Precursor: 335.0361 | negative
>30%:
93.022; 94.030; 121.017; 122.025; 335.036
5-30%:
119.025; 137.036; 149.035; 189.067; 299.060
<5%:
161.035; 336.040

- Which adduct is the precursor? [M-H]-
- Molecular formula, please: C16H14Cl2N2O2
- Can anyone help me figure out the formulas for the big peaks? 299.060 C16H12ClN2O2-; 122.025 C6H4NO2-; 94.030 C5H4NO-
- Elucidated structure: O=C(c1ccc(O)nc1)N1CCCC1c1ccc(Cl)c(Cl)c1
- Instrument: Bruker timsTOF Pro 2
- Which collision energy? 40 eV
- CCS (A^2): 183.8
